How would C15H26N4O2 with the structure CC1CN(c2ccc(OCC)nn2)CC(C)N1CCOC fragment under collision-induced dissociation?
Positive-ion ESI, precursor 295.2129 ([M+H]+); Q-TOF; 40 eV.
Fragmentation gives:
#1 peak(220.144, 14) "C12H18N3O+"
#2 peak(194.125, 3)
#3 peak(192.114, 100) "C10H14N3O+"
#4 peak(180.114, 17) "C9H14N3O+"
#5 peak(176.082, 2) "C9H10N3O+"
#6 peak(166.098, 2) "C8H12N3O+"
#7 peak(164.081, 2) "C8H10N3O+"
#8 peak(152.083, 78) "C7H10N3O+"
#9 peak(150.067, 8) "C7H8N3O+"
#10 peak(136.051, 8) "C6H6N3O+"
#11 peak(125.071, 3) "C6H9N2O+"
#12 peak(124.051, 4) "C5H6N3O+"
#13 peak(122.035, 4) "C5H4N3O+"
#14 peak(116.107, 9) "C6H14NO+"
#15 peak(112.051, 6)
#16 peak(97.040, 11) "C4H5N2O+"
#17 peak(84.081, 13) "C5H10N+"
#18 peak(81.070, 2) "C6H9+"
#19 peak(80.013, 4) "C4H2NO+"
